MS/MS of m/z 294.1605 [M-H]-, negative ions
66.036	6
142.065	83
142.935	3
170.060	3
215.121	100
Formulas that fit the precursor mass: C18H21N3O (-2.3 ppm), C15H22FN3O2 (-6.2 ppm), C10H22FN5O4 (+7.4 ppm), C16H26NO2P (-7.9 ppm), C8H22FN9S (-8.5 ppm); 13 CHNOPSFCl formulas within 10 ppm. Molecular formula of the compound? C18H21N3O. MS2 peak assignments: 170.060 C11H8NO-; 142.065 C10H8N-; 66.036 C4H4N-. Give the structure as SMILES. c1ccc2c(CC3COCCN3Cc3cc[nH]c3)c[nH]c2c1. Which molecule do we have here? 3-({4-[(1H-pyrrol-3-yl)methyl]morpholin-3-yl}methyl)-1H-indole. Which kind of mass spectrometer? Bruker timsTOF Pro 2. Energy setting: 40 eV. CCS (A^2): 169.1.
